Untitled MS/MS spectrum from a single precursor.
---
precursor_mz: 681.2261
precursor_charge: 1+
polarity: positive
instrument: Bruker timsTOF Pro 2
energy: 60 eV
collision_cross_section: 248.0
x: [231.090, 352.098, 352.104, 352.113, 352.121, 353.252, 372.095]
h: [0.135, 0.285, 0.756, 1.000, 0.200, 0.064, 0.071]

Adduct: [2M+Na]+
Formula: C17H16FN3O3
Smiles: O=C(NC1CCN(Cc2ccc(F)cc2)C1=O)c1cccc(=O)[nH]1
Name: N-{1-[(4-fluorophenyl)methyl]-2-oxopyrrolidin-3-yl}-6-oxo-1,6-dihydropyridine-2-carboxamide
